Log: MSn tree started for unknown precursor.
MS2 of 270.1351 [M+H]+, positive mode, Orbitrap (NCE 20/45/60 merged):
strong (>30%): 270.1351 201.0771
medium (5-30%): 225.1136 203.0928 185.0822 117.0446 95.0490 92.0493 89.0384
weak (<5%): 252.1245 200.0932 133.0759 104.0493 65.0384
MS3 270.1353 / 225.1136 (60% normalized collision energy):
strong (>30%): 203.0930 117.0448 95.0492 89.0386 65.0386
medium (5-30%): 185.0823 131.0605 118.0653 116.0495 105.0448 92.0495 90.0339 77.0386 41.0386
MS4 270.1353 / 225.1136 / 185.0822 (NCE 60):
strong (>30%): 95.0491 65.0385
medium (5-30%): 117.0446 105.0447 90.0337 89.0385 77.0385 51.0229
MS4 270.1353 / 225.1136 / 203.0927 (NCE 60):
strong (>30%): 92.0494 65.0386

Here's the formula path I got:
C14H16N5O+, minus CH3NO gives C13H13N4+, minus C3H4 gives C10H9N4+
formula	C14H15N5O
smiles	c1ccccc1-n1nc(NC(=O)C(C)(C)C#N)nc1C
